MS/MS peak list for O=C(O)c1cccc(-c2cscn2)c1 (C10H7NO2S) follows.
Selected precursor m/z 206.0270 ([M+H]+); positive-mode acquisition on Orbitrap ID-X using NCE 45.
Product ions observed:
strong (above 30% of base peak)	91.054,135.026,162.037 [C9H8NS+]
medium (5-30%)	134.018,160.021 [C9H6NS+],188.016 [C10H6NOS+],206.027 [C10H8NO2S+]
weak (below 5%)	133.010,161.005
